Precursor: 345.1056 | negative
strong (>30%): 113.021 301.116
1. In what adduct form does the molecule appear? [M-H]-
2. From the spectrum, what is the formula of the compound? C18H16F2N2O3
3. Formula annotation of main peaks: 301.116 C17H15F2N2O-, 113.021 C6H3F2-
4. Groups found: amide, carbamate, benzene ring, aryl fluoride
5. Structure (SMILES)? Cc1ccc(N2CC(CNC(=O)c3c(F)cccc3F)OC2=O)cc1
6. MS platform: Orbitrap ID-X
7. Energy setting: NCE 15
